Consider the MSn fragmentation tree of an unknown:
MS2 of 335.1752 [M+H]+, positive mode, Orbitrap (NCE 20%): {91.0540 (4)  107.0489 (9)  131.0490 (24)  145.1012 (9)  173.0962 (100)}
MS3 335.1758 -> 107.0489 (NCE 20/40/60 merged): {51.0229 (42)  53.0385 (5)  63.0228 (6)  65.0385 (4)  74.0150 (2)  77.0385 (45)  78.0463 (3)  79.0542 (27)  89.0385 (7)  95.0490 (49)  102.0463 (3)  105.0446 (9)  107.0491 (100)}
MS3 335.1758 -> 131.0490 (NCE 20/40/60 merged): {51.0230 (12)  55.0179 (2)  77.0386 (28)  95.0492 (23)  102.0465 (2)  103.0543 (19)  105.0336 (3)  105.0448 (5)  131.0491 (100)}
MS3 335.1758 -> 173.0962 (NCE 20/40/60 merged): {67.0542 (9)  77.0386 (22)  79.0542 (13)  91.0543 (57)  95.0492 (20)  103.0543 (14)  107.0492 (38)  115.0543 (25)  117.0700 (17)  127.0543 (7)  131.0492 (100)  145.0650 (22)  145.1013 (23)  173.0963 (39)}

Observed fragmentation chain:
C21H23N2O2+ -(C14H16N2O)-> C7H7O+
C21H23N2O2+ -(C12H16N2O)-> C9H7O+
C21H23N2O2+ -(C9H10N2O)-> C12H13O+
1. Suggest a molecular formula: C21H22N2O2
2. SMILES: N#Cc1ccc(OCCNC2CC3(CCC3)Oc3ccccc32)cc1
